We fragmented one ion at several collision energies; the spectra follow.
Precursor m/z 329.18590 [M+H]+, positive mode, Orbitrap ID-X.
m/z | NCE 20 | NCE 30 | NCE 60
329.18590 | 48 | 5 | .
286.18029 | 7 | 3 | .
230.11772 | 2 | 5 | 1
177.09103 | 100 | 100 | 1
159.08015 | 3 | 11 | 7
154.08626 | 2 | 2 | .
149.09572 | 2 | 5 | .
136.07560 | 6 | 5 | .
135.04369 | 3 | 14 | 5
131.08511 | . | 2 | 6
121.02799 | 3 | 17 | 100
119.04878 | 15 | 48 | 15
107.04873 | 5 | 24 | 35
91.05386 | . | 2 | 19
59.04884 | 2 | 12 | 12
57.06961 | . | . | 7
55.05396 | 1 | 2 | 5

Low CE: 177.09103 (C11H13O2+) most intense. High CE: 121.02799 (C7H5O2+) most intense.
Formula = C19H24N2O3
Smiles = c1(OCCCC)ccccc1C(=O)Nc1onc2c1CC(C)CC2
Name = 2-butoxy-N-(5-methyl-4,5,6,7-tetrahydro-2,1-benzoxazol-3-yl)benzamide
